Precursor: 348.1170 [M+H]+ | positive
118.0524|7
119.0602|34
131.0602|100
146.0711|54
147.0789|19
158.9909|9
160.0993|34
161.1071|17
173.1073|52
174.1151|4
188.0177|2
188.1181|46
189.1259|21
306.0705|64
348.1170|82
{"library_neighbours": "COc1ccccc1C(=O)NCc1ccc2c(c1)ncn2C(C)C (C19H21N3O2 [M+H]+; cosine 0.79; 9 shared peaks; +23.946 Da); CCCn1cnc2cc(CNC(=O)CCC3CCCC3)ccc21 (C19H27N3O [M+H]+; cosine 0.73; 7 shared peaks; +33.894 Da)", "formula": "C17H18FN3O2S", "fragments": "306.0705 C14H13FN3O2S+; 146.0711 C8H8N3+; 131.0602 C8H7N2+", "rdbe": "10", "smiles": "S(=O)(=O)(NCc1ccc2c(c1)ncn2CCC)c1ccc(F)cc1", "name": "4-FLUORO-N-[(1-PROPYL-1H-1,3-BENZODIAZOL-5-YL)METHYL]BENZENE-1-SULFONAMIDE", "instrument": "Orbitrap ID-X", "collision_energy": "NCE 45"}
